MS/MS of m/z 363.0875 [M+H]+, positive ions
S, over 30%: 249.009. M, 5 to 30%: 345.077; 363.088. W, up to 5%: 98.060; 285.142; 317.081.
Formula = C14H14N6O4S
Fragments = 345.077 C14H13N6O3S+, 249.009 C9H5N4O3S+
Smiles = CN1CCC(NC(=O)c2ccc3c(c2)S(=O)(=O)Nc2ncnn2-3)C1=O
Instrument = Bruker timsTOF Pro 2
Collision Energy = 20 eV
Ccs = 187.8
